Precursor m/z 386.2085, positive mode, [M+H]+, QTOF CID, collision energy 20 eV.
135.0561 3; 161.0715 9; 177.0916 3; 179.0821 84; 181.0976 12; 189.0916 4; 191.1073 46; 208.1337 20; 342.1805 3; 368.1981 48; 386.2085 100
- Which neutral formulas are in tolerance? C18H34ClF2NOS (-1.4 ppm), C21H27N3O4 (+2.8 ppm), C16H25F2N7O2 (-6.6 ppm), C14H24FN9O3 (+6.8 ppm), C20H30F2NO2P (+7.8 ppm); 59 CHNOPSFCl formulas within 10 ppm
- Write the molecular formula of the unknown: C21H27N3O4
- Observed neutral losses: H2O (water) to 368.1981
- Deduced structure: COc1cc(CC2CN(C(=O)c3n[nH]c4c3CC(C)OC4C)C2)cc(OC)c1
